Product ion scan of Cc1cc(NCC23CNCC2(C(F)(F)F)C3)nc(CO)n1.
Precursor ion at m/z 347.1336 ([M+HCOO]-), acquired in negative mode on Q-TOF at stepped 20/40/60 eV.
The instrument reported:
301.130=1000
301.119=159
281.121=81
261.120=30
261.115=38
251.114=39
241.110=39
211.098=25
138.067=40
118.043=27
110.040=51
108.058=73
84.034=31
